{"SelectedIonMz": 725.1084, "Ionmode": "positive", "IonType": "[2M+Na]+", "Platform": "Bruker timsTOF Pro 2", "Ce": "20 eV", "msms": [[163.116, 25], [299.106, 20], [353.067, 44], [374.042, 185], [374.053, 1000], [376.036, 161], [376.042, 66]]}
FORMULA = C16H17NO4S2
PRECURSOR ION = C32H34N2NaO8S4+
